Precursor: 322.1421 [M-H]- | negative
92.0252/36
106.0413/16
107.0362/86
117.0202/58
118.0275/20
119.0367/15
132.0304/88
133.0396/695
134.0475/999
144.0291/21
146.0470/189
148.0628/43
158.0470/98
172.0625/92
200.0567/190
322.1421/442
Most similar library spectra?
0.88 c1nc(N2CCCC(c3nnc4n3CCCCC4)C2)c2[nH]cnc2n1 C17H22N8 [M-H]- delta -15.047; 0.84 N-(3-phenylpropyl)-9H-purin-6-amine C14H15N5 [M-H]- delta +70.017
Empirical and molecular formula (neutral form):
C16H17N7O
Structure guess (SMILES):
CN1C(=O)CC(CNc2ncnc3nc[nH]c23)C1c1cccnc1
Instrument:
Bruker timsTOF Pro 2
CE:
40 eV
Collision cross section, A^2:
174.5
